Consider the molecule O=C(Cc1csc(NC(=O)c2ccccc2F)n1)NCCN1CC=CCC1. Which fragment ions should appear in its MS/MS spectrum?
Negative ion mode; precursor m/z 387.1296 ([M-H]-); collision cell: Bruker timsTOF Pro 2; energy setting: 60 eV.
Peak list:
big peaks, >30%: 163.0318
mid-size peaks, 5-30%: 95.0297 [C6H4F-] / 115.0301 / 173.0181 [C9H5N2S-] / 182.0489 / 183.0563 / 214.0204 [C11H6N2OS-]
small peaks, <5%: 143.0254 / 145.0411 / 171.0576 / 176.0049 [C8H4N2OS-] / 215.0290 [C11H7N2OS-]
CCS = 189.9
